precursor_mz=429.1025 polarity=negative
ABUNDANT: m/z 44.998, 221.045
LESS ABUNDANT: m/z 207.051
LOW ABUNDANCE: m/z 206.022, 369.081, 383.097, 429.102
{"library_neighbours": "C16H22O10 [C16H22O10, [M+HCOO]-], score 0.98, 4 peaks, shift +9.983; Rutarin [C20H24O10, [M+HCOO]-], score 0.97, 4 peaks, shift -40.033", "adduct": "[M+HCOO]-", "neutral_mass": "384.1056", "formula": "C17H20O10", "fragments": "221.045 C11H9O5-; 44.998 CHO2-", "np_class": "Shikimates and Phenylpropanoids > Coumarins", "name": "6,7-dimethoxy-8-[(2S,3R,4S,5S,6R)-3,4,5-trihydroxy-6-(hydroxymethyl)oxan-2-yl]oxychromen-2-one", "smiles": "C1(O)C(O)C(CO)OC(Oc2c(OC)c(OC)cc3ccc(=O)oc23)C1O", "main_family": "Chenopodiaceae", "instrument": "Orbitrap ID-X", "collision_energy": "15% (normalized)"}
